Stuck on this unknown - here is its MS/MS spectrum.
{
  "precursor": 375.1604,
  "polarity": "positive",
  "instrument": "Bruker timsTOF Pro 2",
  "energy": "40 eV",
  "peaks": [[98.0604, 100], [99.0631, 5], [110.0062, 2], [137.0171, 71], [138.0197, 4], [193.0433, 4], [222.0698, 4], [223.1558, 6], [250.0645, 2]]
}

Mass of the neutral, [M+H]+ basis: 375.1604 - 1.0073 = 374.1531 Da
Even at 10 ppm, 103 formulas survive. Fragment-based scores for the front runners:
C14H23FN6O3S -1.4 ppm, 98%
C17H22N6O2S +1.7 ppm, 98%
C15H27N4O3PS -2.7 ppm, 98%
C16H24ClFN4O3 +2.7 ppm, 97%
Parsimony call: C17H22N6O2S (+1.7 ppm, RDBE 10) beats C14H23FN6O3S, which covers the fragments equally but needs more heteroatom kinds.
Fragment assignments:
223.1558 C11H19N4O+, loss of C6H4N2OS
222.0698 C10H12N3OS+, loss of C7H11N3O
193.0433 C9H9N2OS+, loss of C8H14N4O
137.0171 C6H5N2S+, loss of C11H18N4O2
98.0604 C5H8NO+, loss of C12H15N5OS
The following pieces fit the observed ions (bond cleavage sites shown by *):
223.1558 *C1COCCN1Cc1ncnn1CC(C)C
98.0604 *CN1CCOCC1*
Hence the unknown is CC(C)Cn1ncnc1CN1CCOCC1c1nc(-c2cccs2)no1, corresponding to C17H22N6O2S.
